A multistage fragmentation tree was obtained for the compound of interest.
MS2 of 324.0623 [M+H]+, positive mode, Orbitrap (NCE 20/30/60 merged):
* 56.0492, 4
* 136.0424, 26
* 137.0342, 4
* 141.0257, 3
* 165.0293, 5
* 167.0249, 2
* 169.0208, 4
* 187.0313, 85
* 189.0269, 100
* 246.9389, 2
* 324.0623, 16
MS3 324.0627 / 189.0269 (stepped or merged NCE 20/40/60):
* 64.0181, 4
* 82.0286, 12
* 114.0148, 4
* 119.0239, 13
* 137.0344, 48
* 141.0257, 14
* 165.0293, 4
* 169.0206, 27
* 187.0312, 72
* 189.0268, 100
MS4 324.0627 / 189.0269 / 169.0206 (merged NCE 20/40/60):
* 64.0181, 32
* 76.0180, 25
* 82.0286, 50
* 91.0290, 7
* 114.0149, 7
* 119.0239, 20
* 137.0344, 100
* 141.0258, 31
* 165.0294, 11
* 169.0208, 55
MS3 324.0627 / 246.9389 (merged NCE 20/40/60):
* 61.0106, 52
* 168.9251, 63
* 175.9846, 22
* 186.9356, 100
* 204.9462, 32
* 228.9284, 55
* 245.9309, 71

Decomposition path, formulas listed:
C11H13F3N3O3S+, minus C4H9NO2S gives C7H4F3N2O+, minus FH gives C7H3F2N2O+
1. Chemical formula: C11H12F3N3O3S
2. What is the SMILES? O=C(Nc1ccc(C(F)(F)F)nc1)N1CCS(=O)(=O)CC1
